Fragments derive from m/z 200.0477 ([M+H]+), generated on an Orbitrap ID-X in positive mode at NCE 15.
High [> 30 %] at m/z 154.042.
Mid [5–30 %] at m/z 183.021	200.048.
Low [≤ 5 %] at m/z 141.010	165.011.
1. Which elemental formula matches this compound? C9H10ClNO2
2. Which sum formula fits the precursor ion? C9H11ClNO2+
3. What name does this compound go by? Fenclonine
4. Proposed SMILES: c1(CC(N)C(=O)O)ccc(Cl)cc1
